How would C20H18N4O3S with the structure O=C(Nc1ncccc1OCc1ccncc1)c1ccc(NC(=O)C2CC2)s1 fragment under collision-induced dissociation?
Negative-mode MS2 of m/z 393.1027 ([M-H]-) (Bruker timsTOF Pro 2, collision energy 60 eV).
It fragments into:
(135.0198, 100)  (96.9996, 70)  (108.0329, 48)  (166.0332, 26)  (121.9938, 8)  (81.0219, 4)  (215.0163, 3)  (109.0403, 2)
Ion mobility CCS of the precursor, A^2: 198.1
